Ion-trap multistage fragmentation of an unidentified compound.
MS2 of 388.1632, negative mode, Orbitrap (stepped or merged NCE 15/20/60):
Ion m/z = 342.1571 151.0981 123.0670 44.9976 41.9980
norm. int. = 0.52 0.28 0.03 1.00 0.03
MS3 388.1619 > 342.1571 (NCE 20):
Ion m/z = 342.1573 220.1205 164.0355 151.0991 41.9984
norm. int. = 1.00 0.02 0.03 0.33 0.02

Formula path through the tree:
C18H22N5O5- -(CH2O2)-> C17H20N5O3-
- Name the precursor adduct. [M+HCOO]-
- From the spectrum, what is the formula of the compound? C17H21N5O3
- SMILES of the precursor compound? CCNc1cc(NCCNC(=O)c2ccc3c(c2)OCO3)nc(C)n1
